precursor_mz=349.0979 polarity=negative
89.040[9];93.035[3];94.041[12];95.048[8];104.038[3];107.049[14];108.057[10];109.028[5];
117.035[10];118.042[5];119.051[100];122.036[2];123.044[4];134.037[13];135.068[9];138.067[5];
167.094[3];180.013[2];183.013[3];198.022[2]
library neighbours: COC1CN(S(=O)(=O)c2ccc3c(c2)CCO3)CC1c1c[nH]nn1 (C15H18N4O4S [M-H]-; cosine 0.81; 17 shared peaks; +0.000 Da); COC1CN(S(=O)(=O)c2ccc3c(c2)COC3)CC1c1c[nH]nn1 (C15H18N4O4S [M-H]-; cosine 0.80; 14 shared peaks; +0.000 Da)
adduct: [M-H]-
neutral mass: 350.1049
candidate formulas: C15H18N4O4S (+0.9 ppm), C13H20F2N4OS2 (+1.5 ppm), C10H13F3N8O3 (-3.1 ppm), C14H22O8S (+4.7 ppm); 101 CHNOPSFCl formulas within 10 ppm
formula: C15H18N4O4S
fragments: 134.037 C6H4N3O-; 119.051 C8H7O-; 107.049 C7H7O-
groups: methoxy, sulfonamide, benzene ring, pyrrolidine
smiles: COC1CN(S(=O)(=O)c2cccc3c2OCC3)CC1c1c[nH]nn1
instrument: Bruker timsTOF Pro 2
collision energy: 60 eV
ccs: 172.0
